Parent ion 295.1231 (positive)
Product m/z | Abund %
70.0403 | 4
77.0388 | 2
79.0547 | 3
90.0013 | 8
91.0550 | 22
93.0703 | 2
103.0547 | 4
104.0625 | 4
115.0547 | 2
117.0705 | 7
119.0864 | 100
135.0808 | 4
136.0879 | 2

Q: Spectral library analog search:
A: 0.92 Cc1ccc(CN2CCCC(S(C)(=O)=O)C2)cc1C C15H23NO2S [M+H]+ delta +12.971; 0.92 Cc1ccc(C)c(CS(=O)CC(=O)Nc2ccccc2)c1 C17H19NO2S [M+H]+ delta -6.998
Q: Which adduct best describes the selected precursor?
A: [M+H]+
Q: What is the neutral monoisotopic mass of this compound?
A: 294.1150
Q: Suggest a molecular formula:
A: C13H18N4O2S
Q: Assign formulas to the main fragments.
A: 119.0864 C9H11+, 117.0705 C9H9+, 104.0625 C8H8+, 103.0547 C8H7+, 90.0013 C2H4NOS+, 70.0403 C2H4N3+
Q: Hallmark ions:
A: 77.0388 = phenyl
Q: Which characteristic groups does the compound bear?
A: sulfonamide, benzene ring
Q: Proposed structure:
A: Cc1cc(C)c(S(=O)(=O)NCCn2cncn2)c(C)c1
Q: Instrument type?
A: Bruker timsTOF Pro 2
Q: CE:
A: 40 eV
Q: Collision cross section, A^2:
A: 167.6
